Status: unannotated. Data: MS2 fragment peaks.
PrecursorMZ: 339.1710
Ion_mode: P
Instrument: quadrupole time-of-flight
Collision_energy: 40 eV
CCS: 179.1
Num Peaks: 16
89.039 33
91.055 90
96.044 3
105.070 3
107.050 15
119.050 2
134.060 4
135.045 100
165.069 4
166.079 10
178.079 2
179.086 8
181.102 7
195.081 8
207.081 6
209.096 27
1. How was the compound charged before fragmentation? [M+H]+
2. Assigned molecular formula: C20H22N2O3
3. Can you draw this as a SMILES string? O=C(NCC1CC(=O)N(Cc2ccccc2)C1)c1cccc(CO)c1
